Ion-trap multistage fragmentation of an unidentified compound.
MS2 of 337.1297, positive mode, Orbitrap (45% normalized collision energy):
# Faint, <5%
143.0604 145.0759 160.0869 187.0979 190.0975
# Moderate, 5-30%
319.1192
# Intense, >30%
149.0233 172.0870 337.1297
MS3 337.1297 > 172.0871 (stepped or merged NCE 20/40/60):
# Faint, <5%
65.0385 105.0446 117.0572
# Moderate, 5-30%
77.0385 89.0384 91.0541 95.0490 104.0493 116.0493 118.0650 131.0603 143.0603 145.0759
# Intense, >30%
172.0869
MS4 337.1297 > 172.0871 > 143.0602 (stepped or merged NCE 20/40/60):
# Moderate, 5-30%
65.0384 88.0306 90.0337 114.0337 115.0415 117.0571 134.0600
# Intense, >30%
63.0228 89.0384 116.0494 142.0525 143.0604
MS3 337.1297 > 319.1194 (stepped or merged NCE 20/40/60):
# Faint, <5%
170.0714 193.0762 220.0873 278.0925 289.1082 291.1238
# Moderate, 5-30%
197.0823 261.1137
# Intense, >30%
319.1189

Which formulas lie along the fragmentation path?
C18H17N4O3+ -(C8H7NO3)-> C10H10N3+ -(CH3N)-> C9H7N2+
C18H17N4O3+ -(H2O)-> C18H15N4O2+
Q: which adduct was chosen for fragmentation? [M+H]+
Q: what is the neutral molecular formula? C18H16N4O3
Give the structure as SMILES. Cn1cc(-c2ccc(CNC(=O)c3ccc4c(c3)OCO4)cn2)cn1
